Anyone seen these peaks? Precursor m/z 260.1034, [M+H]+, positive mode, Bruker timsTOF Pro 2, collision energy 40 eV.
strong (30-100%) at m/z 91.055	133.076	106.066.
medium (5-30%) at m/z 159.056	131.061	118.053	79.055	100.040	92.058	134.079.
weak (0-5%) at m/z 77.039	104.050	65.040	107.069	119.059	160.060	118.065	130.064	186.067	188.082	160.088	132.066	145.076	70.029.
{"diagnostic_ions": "77.039 = phenyl", "formula": "C13H13N3O3", "smiles": "c1cc(-c2noc(C3CCOC(=O)N3)n2)ccc1C"}
